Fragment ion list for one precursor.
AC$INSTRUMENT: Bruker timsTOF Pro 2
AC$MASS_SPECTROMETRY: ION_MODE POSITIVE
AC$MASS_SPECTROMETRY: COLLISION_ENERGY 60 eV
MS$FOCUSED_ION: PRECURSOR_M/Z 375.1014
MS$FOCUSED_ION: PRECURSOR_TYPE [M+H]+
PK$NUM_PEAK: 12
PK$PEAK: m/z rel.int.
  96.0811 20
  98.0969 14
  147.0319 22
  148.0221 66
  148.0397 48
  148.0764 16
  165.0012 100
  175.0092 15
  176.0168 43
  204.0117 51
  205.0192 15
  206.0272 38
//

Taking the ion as [M+H]+, the neutral mass is 375.1014 - 1.0073 = 374.0941 Da.
Taking C18H18N2O5S from the 148 candidates at 10 ppm (+1.3 ppm error, RDBE 11).
Reading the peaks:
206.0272 C10H8NO2S+, loss of C8H11NO3
205.0192 C10H7NO2S+, loss of C8H12NO3
204.0117 C10H6NO2S+, loss of C8H13NO3
176.0168 C9H6NOS+, loss of C9H13NO4
175.0092 C9H5NOS+, loss of C9H14NO4
148.0221 C8H6NS+, loss of C10H13NO5
98.0969 C6H12N+, loss of C12H7NO5S
96.0811 C6H10N+, loss of C12H9NO5S
Fragments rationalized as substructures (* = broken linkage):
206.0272 *c1cnc(-c2ccc3c(c2)OCO3)s1
205.0192 *c1cnc(-c2ccc3c(c2)OCO3)s1
204.0117 *c1cnc(-c2ccc3c(c2)OCO3)s1
98.0969 *N1CCC(*)(C)CC1
The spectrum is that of 1-[2-(1,3-dioxaindan-5-yl)-1,3-thiazole-5-carbonyl]-4-methylpiperidine-4-carboxylic acid, C18H18N2O5S, SMILES CC1(C(=O)O)CCN(C(=O)c2cnc(-c3ccc4c(c3)OCO4)s2)CC1.
